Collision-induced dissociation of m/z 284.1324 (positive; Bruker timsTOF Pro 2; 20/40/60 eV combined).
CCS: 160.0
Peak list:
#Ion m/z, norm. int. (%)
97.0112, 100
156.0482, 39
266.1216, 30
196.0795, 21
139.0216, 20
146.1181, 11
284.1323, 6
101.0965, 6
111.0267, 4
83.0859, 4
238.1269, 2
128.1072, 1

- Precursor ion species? [M+H]+
- Elemental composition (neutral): C14H21NO3S
- Report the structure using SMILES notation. CC(C)(NC(=O)CCc1cccs1)C(C)(C)C(=O)O
